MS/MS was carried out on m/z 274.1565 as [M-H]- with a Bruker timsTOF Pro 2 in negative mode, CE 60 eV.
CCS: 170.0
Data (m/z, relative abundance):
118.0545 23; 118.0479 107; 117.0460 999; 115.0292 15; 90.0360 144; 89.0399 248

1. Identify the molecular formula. C15H21N3O2
2. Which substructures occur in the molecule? carboxylic acid; secondary amine; pyridine; pyrazole
3. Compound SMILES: CCC(CC)(CNCc1cnn2ccccc12)C(=O)O
